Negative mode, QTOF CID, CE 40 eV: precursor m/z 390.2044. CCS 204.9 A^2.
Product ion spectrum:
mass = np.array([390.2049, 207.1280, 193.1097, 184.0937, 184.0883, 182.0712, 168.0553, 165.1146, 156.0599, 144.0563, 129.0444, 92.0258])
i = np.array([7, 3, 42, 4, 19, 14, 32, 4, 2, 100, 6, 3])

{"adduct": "[M-H]-", "formula": "C21H25N7O", "smiles": "n1ccc(NC2CCN(c3nc(C(=O)N(C)C)nc(C)c3C)C2)c2cccnc12"}
